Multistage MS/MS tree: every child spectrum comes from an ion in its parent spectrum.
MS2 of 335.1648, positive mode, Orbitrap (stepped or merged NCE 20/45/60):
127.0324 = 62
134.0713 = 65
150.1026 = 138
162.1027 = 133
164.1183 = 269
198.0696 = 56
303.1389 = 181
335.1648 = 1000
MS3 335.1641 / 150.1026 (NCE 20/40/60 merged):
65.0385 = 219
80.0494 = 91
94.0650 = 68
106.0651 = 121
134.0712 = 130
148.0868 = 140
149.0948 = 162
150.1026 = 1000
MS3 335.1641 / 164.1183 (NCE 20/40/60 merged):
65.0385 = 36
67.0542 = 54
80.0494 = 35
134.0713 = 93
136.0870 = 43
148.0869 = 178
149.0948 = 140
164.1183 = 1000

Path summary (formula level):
C15H23N6OS+, minus C7H11N3OS gives C8H12N3+
C15H23N6OS+, minus C6H9N3OS gives C9H14N3+
1. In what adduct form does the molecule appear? [M+H]+
2. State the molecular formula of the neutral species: C15H22N6OS
3. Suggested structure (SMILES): CCc1c(C)ncnc1N1CCN(c2nc(COC)ns2)CC1
